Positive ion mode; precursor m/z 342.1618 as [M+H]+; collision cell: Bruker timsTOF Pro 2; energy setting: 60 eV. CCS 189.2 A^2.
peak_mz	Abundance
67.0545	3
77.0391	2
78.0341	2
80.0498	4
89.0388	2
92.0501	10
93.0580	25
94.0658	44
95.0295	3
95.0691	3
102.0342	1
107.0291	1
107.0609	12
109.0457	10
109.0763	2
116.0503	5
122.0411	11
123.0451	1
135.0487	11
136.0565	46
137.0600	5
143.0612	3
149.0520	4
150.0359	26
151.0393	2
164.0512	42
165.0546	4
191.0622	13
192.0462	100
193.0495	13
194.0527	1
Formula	C19H20FN3O2
Smiles	CC(C)N(Cc1cccnc1)C(=O)c1cc2c(cc1F)NC(=O)CC2
